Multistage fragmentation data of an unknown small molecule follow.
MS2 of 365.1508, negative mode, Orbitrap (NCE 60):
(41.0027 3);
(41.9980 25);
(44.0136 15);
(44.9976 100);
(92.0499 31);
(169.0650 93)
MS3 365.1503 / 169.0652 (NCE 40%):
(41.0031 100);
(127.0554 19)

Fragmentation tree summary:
C21H21N2O4-, minus C9H12N2O3 gives C12H9O-
adduct: [M+HCOO]-
formula: C20H20N2O2
smiles: O=C(NCCC(O)c1cccc2ccccc12)Nc1ccccc1
